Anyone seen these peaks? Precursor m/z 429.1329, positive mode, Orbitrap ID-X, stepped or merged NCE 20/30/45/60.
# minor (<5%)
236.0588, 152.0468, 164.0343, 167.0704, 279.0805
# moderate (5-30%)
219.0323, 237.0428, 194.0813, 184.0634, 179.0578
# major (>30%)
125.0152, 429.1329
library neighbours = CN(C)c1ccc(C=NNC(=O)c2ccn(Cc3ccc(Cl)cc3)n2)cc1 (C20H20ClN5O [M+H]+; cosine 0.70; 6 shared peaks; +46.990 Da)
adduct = [M+H]+
candidate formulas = C22H16F4N4O (-0.9 ppm), C21H21ClN4O4 (+1.1 ppm), C16H26F2N2O5S2 (+1.2 ppm); 124 CHNOPSFCl formulas within 5 ppm
formula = C21H21ClN4O4
smiles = COc1ccc(C=NNC(=O)c2ccn(Cc3ccc(Cl)cc3)n2)c(OC)c1OC
